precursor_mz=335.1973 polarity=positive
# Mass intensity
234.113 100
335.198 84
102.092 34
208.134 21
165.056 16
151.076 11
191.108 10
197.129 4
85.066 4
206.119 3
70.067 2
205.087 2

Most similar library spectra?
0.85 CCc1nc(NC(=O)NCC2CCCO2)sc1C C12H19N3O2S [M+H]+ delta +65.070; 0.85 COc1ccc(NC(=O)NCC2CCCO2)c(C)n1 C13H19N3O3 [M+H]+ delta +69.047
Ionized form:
[M+H]+
Monoisotopic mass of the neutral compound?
334.1893
MolecularFormula:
C18H26N2O4
Write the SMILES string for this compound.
COc1ccc(OC)c(C2CCCN2C(=O)NCC2CCCO2)c1
Instrument:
Bruker timsTOF Pro 2
Energy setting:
20 eV
CCS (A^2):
178.6
